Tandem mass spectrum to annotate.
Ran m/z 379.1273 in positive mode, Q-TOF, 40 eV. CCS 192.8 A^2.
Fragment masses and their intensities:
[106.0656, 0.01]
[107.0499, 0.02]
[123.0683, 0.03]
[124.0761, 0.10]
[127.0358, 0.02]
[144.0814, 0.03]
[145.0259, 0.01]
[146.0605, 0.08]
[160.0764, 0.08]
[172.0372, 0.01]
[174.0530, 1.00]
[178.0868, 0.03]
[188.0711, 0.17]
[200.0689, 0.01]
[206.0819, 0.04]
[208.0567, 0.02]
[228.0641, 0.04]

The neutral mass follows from [M+H]+ as 379.1273 - 1.0073 = 378.1200 Da.
formula_candidates=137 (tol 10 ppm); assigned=C19H17F3N2O3; error=+2.4 ppm; rdbe=11
Assign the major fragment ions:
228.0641 C11H9F3NO+, loss of C8H9NO2
206.0819 C11H12NO3+, loss of C8H6F3N
188.0711 C11H10NO2+, loss of C8H8F3NO
174.0530 C8H7F3N+, loss of C11H11NO3
146.0605 C9H8NO+, loss of C10H10F3NO2
124.0761 C7H10NO+, loss of C12H8F3NO2
Pieces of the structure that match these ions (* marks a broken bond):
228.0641 *C1CC(=O)N(c2cccc(C(F)(F)F)c2)C1
206.0819 *C(=O)CC(*)C(=O)Nc1ccc(C)cc1O
188.0711 *C(=O)C1CC(=O)N(c2cccc(*)c2)C1
174.0530 *CN(*)c1cccc(C(F)(F)F)c1
Identified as Cc1ccc(NC(=O)C2CC(=O)N(c3cccc(C(F)(F)F)c3)C2)c(O)c1 (molecular formula C19H17F3N2O3).
Without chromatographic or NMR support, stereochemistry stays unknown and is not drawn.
